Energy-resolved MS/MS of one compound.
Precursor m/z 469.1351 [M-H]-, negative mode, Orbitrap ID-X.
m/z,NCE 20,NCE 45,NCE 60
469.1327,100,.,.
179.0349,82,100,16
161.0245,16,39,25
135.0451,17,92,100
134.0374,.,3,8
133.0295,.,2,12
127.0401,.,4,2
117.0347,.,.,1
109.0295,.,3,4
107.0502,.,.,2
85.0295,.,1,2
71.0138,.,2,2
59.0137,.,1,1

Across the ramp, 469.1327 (C21H25O12-) is the base peak at the low end and 135.0451 (C8H7O2-) at the high end.
Question: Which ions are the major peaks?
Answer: 179.0349 C9H7O4-, 161.0245 C9H5O3-, 135.0451 C8H7O2-, 133.0295 C8H5O2-
Question: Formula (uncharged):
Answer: C21H26O12
Question: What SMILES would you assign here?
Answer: O=C(C=Cc1ccc(O)c(O)c1)OC1C(O)C=CC(OC2OC(CO)C(O)C(O)C2O)C1O
